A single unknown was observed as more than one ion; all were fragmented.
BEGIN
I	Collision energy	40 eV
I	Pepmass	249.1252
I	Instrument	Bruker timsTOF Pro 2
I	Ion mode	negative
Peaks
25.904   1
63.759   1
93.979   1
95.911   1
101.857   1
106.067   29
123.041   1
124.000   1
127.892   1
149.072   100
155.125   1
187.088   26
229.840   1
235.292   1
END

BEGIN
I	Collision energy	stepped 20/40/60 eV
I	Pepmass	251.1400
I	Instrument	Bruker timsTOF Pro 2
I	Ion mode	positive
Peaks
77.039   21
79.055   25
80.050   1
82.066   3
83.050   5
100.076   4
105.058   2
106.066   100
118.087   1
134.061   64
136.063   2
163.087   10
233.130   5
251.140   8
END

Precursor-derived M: 250.1325 from 249.1252 as [M-H]-; 250.1327 from 251.1400 as [M+H]+.
What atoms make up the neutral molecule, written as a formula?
C13H18N2O3
Which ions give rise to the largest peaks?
from the [M-H]- precursor, 187.088 C11H11N2O-; 149.072 C8H9N2O-; 106.067 C7H8N-
Inferred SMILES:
O=C(NCC1(O)CCOC1)c1[nH]ccc1C1CC1
